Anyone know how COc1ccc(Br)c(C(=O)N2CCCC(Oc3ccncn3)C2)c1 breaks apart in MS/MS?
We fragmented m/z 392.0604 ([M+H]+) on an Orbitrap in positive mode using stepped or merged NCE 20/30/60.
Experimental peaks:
(78.0466,6) (C6H6+) / (124.0524,18) / (135.0446,2) (C8H7O2+) / (169.9373,4) (C6H3BrO+) / (182.9564,3) / (202.9717,3) / (212.9554,100) (C8H6BrO2+) / (296.0283,96) (C13H15BrNO2+).
